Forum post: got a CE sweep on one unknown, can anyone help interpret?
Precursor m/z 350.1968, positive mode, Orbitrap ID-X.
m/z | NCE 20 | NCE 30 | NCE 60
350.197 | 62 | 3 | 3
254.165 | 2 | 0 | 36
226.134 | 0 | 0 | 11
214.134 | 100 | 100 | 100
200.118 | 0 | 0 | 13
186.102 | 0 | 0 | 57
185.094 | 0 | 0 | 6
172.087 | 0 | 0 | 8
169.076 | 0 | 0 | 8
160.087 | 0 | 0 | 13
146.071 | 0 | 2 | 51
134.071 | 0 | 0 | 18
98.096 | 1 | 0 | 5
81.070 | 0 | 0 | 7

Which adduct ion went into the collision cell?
[M+H]+
Assign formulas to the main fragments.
214.134 C13H16N3+; 200.118 C12H14N3+; 186.102 C11H12N3+; 160.087 C9H10N3+; 146.071 C8H8N3+; 134.071 C7H8N3+
Composition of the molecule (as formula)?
C20H23N5O
Can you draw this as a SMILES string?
c1cc(OCC2CCN(c3nc4ccccc4[nH]3)CC2)nnc1C1CC1
